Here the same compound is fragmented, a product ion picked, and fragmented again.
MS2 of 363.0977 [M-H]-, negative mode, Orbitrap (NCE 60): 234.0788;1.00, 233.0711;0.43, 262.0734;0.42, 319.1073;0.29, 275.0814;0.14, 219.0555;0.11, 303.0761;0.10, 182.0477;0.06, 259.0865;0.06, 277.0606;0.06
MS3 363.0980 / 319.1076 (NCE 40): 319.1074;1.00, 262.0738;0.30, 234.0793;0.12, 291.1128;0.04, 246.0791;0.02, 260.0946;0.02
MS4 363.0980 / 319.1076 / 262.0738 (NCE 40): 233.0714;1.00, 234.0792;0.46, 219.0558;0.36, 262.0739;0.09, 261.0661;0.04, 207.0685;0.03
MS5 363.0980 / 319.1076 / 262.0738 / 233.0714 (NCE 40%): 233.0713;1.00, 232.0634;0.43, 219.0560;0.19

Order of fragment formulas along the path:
C20H15N2O5-, minus CO2 gives C19H15N2O3-, minus C3H5O gives C16H10N2O2-, minus CHO gives C15H9N2O-
State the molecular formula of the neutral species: C20H16N2O5
Resolved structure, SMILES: CCC1(O)C(=O)OCc2c1cc1n(c2=O)Cc2cc3c(O)cccc3nc2-1
Give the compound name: 10-Hydroxycamptothecin
